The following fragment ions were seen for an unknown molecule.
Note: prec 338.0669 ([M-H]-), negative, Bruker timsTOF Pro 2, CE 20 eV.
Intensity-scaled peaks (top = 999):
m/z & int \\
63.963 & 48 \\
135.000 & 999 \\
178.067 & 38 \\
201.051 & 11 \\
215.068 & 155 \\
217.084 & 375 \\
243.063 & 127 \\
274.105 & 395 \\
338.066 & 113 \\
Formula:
C16H15F2NO3S
Resolved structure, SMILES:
CNC(=O)CS(=O)(=O)C(c1ccc(F)cc1)c1ccc(F)cc1
